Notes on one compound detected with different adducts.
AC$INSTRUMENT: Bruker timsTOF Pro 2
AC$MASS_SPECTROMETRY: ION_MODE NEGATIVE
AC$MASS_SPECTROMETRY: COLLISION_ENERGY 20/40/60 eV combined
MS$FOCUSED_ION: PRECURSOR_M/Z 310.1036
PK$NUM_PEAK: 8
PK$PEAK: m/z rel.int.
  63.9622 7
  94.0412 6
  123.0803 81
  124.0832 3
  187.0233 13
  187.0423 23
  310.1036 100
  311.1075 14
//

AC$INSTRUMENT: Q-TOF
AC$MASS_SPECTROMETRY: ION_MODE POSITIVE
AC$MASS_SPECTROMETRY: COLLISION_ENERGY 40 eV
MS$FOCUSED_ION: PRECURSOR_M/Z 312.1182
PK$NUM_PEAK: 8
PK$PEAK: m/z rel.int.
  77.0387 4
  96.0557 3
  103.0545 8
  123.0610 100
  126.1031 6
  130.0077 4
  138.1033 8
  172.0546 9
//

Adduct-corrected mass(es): 311.1109 from 310.1036 as [M-H]-, 311.1109 from 312.1182 as [M+H]+.
- MolecularFormula: C14H18FN3O2S
- Major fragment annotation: from the [M-H]- precursor, 187.0423 C6H9N3O2S-; 187.0233 C8H8FO2S-; 94.0412 C4H4N3-; 63.9622 O2S-
- Connectivity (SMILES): CCCc1cc(NS(=O)(=O)Cc2ccc(C)c(F)c2)n[nH]1
